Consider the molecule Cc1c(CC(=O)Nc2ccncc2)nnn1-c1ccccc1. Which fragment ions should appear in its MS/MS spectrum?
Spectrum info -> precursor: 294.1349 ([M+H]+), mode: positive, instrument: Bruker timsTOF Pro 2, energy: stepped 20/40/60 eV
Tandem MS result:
77.0397 / 5 <C6H5+>; 93.0472 / 4 <C5H5N2+>; 95.0613 / 21 <C5H7N2+>; 105.0462 / 3 <C6H5N2+>; 118.0662 / 6; 121.0403 / 100 <C6H5N2O+>; 121.0770 / 2; 143.0735 / 5; 144.0816 / 14; 172.0766 / 13; 200.0826 / 3 <C11H10N3O+>; 238.1348 / 19; 266.1297 / 13; 294.1355 / 35 <C16H16N5O+>
CCS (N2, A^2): 176.2
